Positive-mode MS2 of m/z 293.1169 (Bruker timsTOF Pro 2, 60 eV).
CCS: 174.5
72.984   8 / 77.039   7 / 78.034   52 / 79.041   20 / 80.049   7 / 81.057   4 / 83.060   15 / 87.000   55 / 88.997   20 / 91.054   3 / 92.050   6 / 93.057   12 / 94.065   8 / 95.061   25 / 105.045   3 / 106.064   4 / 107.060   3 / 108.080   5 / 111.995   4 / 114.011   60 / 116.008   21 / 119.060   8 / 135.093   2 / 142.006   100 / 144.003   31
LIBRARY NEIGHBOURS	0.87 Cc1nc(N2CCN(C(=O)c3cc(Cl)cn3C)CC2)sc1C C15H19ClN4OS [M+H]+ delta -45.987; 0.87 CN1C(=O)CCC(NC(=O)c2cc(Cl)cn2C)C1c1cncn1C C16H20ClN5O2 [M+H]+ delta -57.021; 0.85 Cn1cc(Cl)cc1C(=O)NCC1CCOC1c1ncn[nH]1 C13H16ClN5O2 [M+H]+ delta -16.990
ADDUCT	[M+H]+
FORMULA	C14H17ClN4O
RDBE	8
SMILES	Cn1cc(C2CCCN2C(=O)c2cc(Cl)cn2C)cn1
